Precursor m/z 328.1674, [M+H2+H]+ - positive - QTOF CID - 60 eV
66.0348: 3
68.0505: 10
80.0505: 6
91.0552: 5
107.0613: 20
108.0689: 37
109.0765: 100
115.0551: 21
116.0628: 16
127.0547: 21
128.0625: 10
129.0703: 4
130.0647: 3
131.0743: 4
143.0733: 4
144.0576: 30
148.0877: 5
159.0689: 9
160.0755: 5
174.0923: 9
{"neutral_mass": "325.1460", "formula": "C15H23N3O3S", "precursor_ion": "C15H26N3O3S+", "smiles": "Cc1cccc(N2CCC(NC(=O)C(C)S(C)(=O)=O)CC2)n1"}
